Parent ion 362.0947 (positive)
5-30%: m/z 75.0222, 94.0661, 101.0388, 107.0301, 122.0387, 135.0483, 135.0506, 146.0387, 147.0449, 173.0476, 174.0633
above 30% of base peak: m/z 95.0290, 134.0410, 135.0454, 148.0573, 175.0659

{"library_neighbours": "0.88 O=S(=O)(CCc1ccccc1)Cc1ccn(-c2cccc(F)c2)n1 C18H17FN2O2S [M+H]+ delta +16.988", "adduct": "[M+Na]+", "formula": "C15H18FN3O3S", "fragments": "175.0659 C10H8FN2+, 95.0290 C6H4F+, 75.0222 C6H3+", "smiles": "CCNC(=O)CCS(=O)(=O)Cc1ccn(-c2cccc(F)c2)n1", "instrument": "Bruker timsTOF Pro 2", "collision_energy": "60 eV", "ccs": "178.9"}
